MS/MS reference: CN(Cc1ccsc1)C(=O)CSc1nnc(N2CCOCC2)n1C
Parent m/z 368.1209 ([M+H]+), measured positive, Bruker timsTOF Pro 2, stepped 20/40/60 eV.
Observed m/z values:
(70.029, 5) | (85.011, 3) | (97.011, 65) | (99.007, 3) | (113.006, 3) |
(114.055, 30) | (127.087, 12) | (168.078, 58) | (199.065, 5) | (241.076, 100) |
(243.073, 6) | (368.121, 53)
